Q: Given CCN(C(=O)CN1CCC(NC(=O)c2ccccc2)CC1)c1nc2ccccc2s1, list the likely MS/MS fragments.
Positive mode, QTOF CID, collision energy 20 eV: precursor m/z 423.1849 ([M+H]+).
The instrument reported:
423.186; 1000 <C23H27N4O2S+> / 217.134; 893 <C13H17N2O+> / 219.060; 311 <C11H11N2OS+> / 174.092; 73 <C11H12NO+> / 245.128; 52 <C14H17N2O2+> / 179.064; 48 <C9H11N2S+>
CCS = 207.4
